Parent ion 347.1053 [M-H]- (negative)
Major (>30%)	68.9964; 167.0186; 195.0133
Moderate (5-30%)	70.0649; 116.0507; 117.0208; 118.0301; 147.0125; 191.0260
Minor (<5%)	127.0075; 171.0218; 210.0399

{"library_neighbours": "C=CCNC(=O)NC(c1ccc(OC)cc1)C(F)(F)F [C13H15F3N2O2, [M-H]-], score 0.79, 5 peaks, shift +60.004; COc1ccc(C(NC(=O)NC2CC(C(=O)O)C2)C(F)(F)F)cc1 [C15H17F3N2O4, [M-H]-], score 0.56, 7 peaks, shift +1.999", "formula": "C15H19F3N2O2S", "fragments": "195.0133 C9H3F2NO2-, 70.0649 C4H8N-, 68.9964 CF3-", "smiles": "COc1ccc(C(NC(=O)N(C)C2CCSC2)C(F)(F)F)cc1", "instrument": "Bruker timsTOF Pro 2", "collision_energy": "60 eV", "ccs": "180.6"}
